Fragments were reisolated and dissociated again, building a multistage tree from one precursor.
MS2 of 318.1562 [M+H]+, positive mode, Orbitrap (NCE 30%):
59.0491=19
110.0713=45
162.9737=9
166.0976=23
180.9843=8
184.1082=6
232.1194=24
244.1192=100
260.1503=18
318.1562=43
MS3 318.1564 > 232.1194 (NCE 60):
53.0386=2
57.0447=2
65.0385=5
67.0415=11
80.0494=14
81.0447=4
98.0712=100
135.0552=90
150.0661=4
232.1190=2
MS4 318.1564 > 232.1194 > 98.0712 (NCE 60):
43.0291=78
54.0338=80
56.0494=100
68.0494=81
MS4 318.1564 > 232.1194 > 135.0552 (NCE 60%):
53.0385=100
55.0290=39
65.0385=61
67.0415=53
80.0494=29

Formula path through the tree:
C15H20N5O3+ -(C4H6O2)-> C11H14N5O+ -(C7H6N2O)-> C4H8N3+
C15H20N5O3+ -(C4H6O2)-> C11H14N5O+ -(C4H7N3)-> C7H7N2O+
1. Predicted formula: C15H19N5O3
2. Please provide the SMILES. CCOCC(=O)Nc1cc(C)nn1-c1nc(=O)c2c([nH]1)CCC2
